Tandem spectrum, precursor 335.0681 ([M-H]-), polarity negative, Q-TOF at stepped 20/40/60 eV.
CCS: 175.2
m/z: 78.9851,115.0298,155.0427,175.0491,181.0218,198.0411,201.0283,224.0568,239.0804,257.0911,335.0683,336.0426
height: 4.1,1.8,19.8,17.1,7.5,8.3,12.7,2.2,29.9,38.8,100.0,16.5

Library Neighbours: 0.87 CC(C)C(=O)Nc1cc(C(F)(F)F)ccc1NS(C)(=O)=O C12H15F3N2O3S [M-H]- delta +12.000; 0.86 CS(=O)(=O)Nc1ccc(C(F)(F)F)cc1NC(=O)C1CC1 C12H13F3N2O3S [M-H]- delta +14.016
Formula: C13H15F3N2O3S
Fragments: 257.0911 C12H12F3N2O-, 239.0804 C12H10F3N2-, 155.0427 C7H5F2N2-
Smiles: CC1CC1C(=O)Nc1cc(C(F)(F)F)ccc1NS(C)(=O)=O
